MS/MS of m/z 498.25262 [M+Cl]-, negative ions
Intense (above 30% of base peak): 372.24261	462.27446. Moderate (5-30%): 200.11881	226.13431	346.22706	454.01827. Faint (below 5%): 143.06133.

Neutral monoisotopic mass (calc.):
463.2835
Candidate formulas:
C18H35F2N9O3 (+0.3 ppm), C28H37N3O3 (-0.6 ppm), C16H37F4N9S (+0.7 ppm), C24H41F3NO2P (+1.1 ppm), C17H40ClF2N7O3 (-3.7 ppm); 36 CHNOPSFCl formulas within 5 ppm
What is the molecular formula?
C28H37N3O3
Assign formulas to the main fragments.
462.27446 C28H36N3O3-, 226.13431 C14H16N3-, 200.11881 C12H14N3-, 143.06133 C9H7N2-
What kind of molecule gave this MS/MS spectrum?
Organoheterocyclic compounds > Benzimidazoles
Q: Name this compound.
Bilastine
Proposed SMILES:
CCOCCn1c(C2CCN(CCc3ccc(C(C)(C)C(=O)O)cc3)CC2)nc2ccccc21
Which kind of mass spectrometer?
Orbitrap ID-X, MSn scans merged into one pseudo-MS2
Which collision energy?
NCE 15/20/40/60 merged
